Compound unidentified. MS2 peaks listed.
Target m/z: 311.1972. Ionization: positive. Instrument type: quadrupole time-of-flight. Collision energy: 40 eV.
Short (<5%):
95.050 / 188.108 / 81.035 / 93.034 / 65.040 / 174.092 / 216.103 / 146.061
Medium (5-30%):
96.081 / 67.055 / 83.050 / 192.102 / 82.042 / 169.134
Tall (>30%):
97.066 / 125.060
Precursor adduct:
[M+H]+
Which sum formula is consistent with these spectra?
C16H26N2O4
Please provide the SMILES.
COCc1ccc(CN2CCCC(O)(CC(=O)N(C)C)C2)o1
Library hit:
2-(3-hydroxy-1-{[5-(methoxymethyl)furan-2-yl]methyl}piperidin-3-yl)-N,N-dimethylacetamide
